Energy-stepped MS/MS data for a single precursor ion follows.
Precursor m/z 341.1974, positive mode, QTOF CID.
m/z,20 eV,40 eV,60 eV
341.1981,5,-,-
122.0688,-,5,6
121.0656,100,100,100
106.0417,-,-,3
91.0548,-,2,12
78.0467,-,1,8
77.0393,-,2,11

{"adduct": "[M+H]+", "fragments": "121.0656 C8H9O+, 91.0548 C7H7+, 77.0393 C6H5+", "formula": "C19H24N4O2", "smiles": "COc1ccc(CN2CCCN(C(=O)c3cnc(C)cn3)CC2)cc1"}
